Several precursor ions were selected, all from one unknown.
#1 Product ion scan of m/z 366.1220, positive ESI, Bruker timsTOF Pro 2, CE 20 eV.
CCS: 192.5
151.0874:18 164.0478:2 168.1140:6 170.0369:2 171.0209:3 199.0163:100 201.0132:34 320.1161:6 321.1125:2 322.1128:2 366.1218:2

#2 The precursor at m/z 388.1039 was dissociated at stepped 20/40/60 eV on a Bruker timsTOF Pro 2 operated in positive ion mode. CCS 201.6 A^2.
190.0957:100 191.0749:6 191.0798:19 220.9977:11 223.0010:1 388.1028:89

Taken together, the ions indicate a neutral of 365.1147 from 366.1220 as [M+H]+; 365.1147 from 388.1039 as [M+Na]+.
Q: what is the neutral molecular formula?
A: C17H20ClN3O4
Q: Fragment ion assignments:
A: from the [M+Na]+ precursor, 220.9977 C9H7ClNaO3+; 190.0957 C8H13N3NaO+
Q: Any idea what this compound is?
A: 2-(3-chloro-4-methoxyphenyl)-2-{[1-methyl-5-(propan-2-yl)-1H-pyrazol-3-yl]formamido}acetic acid
Q: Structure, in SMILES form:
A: COc1ccc(C(NC(=O)c2cc(C(C)C)n(C)n2)C(=O)O)cc1Cl
